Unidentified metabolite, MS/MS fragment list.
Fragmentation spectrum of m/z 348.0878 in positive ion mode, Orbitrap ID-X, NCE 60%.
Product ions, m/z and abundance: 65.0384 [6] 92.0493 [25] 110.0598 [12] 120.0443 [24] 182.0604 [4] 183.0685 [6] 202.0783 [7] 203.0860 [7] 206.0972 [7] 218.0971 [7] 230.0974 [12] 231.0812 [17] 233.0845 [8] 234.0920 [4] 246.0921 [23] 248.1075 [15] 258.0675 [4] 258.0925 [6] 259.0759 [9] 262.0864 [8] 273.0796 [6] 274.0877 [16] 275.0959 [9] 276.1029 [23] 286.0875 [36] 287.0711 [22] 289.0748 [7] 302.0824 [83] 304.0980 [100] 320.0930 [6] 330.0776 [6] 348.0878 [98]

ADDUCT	[M+H]+
PRECURSOR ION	C20H14NO5+
FRAGMENTS	304.0980 C19H14NO3+, 302.0824 C19H12NO3+, 286.0875 C19H12NO2+
FORMULA	C20H13NO5
RDBE	15
SMILES	Nc1ccc2c(c1)C(=O)OC21c2ccc(O)cc2Oc2cc(O)ccc21
NAME	5-Aminofluorescein
